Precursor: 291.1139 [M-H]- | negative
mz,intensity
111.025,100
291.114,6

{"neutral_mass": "292.1223", "formula": "C15H17FN2O3", "smiles": "Cc1n[nH]c(C)c1CCCOc1cc(C(=O)O)ccc1F", "name": "Acoramidis", "instrument": "Orbitrap ID-X", "collision_energy": "NCE 30"}
